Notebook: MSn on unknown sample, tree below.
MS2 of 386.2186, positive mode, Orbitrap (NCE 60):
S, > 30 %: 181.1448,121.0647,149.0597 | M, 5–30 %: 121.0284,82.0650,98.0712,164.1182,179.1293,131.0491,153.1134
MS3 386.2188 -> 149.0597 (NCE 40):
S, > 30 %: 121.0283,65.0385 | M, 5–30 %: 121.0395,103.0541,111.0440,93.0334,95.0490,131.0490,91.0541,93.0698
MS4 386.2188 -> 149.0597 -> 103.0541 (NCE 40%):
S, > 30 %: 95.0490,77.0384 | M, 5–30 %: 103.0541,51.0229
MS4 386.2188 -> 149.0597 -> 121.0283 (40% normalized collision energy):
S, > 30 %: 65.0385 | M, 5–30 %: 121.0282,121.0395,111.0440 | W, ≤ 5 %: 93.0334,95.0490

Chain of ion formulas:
C20H28N5O3+ -(C11H19N5O)-> C9H9O2+ -(CH2O2)-> C8H7+
C20H28N5O3+ -(C11H19N5O)-> C9H9O2+ -(C2H4)-> C7H5O2+
1. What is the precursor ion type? [M+H]+
2. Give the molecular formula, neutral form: C20H27N5O3
3. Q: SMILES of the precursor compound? CCOc1ccccc1C(=O)NCC(=O)N1CCC(c2nncn2CC)CC1
